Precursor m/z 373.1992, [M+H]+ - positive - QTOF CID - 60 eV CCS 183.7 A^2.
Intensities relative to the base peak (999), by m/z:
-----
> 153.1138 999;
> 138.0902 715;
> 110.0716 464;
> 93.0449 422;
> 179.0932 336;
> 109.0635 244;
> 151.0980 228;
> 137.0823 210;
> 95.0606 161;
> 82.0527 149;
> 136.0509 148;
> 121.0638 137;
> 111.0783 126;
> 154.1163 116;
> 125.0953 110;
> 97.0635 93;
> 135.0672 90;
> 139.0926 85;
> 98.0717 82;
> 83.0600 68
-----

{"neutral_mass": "372.1910", "fragments": "179.0932 C8H11N4O+; 153.1138 C7H13N4+; 138.0902 C8H12NO+; 110.0716 C5H8N3+; 93.0449 C5H5N2+", "formula": "C18H24N6O3", "smiles": "COc1ccc(C2OCCC2NC(=O)Nc2cc(C)nnc2N(C)C)cn1", "name": "rac-1-[3-(dimethylamino)-6-methylpyridazin-4-yl]-3-[(2R,3S)-2-(6-methoxypyridin-3-yl)oxolan-3-yl]urea"}
